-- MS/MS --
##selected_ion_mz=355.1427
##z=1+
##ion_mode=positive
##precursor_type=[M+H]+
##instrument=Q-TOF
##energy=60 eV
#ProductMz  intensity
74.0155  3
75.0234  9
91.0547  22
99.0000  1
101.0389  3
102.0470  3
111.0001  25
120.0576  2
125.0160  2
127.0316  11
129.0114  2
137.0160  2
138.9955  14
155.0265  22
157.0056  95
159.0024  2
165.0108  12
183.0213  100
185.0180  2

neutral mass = 354.1346
precursor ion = C17H24ClN2O4+
fragments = 183.0213 C9H8ClO2+, 165.0108 C9H6ClO+, 157.0056 C7H6ClO2+, 155.0265 C8H8ClO+, 138.9955 C7H4ClO+, 127.0316 C7H8Cl+, 111.0001 C6H4Cl+, 91.0547 C7H7+
formula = C17H23ClN2O4
smiles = CNC(=O)C1(COC)CCCN1Cc1cc2c(cc1Cl)OCCO2
